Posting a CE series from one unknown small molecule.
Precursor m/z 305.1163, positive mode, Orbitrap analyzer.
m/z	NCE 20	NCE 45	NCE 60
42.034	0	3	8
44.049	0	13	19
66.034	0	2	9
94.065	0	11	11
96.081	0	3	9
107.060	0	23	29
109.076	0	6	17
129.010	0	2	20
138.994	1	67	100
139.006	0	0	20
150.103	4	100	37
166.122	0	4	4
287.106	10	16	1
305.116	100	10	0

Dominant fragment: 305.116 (C15H18ClN4O+) at low energy, 138.994 (C7H4ClO+) at high energy.
Which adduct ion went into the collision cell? [M+H]+. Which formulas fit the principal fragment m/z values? 287.106 C15H16ClN4+, 150.103 C8H12N3+, 138.994 C7H4ClO+, 109.076 C6H9N2+, 107.060 C6H7N2+, 94.065 C6H8N+, 44.049 C2H6N+. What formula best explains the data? C15H17ClN4O. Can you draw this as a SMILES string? Cc1cc(N(C)C)nc(CNC(=O)c2cccc(Cl)c2)n1.
